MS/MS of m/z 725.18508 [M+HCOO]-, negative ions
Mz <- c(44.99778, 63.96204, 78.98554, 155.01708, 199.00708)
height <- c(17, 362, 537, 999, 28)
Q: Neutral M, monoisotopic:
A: 680.1862
Q: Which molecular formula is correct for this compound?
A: C34H36N2O9S2
Q: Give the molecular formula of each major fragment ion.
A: 155.01708 C7H7O2S-, 78.98554 CH3O2S-, 63.96204 O2S-
Q: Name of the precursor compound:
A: PTP1B-IN-2
Q: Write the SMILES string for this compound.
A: COC(=O)CN(c1ccc(CN(c2ccc(OCc3ccc(C)cc3)c(C(=O)OC)c2)S(=O)(=O)Cc2ccccc2)cc1)S(C)(=O)=O
Q: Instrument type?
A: Orbitrap ID-X
Q: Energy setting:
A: NCE 20%
